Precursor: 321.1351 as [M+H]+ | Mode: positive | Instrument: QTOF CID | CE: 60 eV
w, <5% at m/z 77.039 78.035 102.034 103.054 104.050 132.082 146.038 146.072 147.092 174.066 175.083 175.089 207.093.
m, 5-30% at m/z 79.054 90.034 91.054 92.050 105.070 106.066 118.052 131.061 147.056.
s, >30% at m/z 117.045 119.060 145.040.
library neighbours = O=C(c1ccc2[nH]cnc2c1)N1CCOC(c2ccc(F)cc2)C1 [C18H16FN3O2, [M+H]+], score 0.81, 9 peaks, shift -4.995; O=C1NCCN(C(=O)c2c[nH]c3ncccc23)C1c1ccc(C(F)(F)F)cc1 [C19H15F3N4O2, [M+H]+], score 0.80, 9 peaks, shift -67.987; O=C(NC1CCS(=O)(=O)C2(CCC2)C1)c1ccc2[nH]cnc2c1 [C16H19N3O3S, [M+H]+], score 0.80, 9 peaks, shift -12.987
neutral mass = 320.1273
formula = C18H16N4O2
fragments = 145.040 C8H5N2O+, 119.060 C7H7N2+, 117.045 C7H5N2+
smiles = O=C1NCCN(C(=O)c2c[nH]c3ncccc23)C1c1ccccc1
name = 3-phenyl-4-{1H-pyrrolo[2,3-b]pyridine-3-carbonyl}piperazin-2-one
